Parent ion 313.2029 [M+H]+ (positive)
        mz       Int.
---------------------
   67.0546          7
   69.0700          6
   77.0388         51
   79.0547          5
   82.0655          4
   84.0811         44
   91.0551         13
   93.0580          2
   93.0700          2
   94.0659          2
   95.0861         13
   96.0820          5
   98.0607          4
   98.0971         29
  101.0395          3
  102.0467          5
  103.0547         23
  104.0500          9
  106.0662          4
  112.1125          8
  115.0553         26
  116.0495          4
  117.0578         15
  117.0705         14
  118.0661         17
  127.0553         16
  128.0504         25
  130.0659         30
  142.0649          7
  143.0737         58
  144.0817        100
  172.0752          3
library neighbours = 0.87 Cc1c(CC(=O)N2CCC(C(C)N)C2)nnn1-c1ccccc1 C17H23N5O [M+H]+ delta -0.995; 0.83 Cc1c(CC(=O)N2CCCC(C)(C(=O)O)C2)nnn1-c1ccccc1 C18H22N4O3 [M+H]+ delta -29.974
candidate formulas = C18H24N4O (+2.0 ppm), C8H25FN10S (-3.9 ppm), C10H28N6O3S (+4.0 ppm), C13H24F4N4 (+6.1 ppm), C15H30F2O2S (+6.9 ppm); 20 CHNOPSFCl formulas within 10 ppm
formula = C18H24N4O
fragments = 118.0661 C8H8N+, 112.1125 C7H14N+, 104.0500 C7H6N+, 98.0971 C6H12N+, 95.0861 C7H11+, 84.0811 C5H10N+, 77.0388 C6H5+, 67.0546 C5H7+
smiles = Cc1c(CC(=O)N2CCCC2C(C)C)nnn1-c1ccccc1
instrument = Bruker timsTOF Pro 2
collision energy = 60 eV
ccs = 180.7
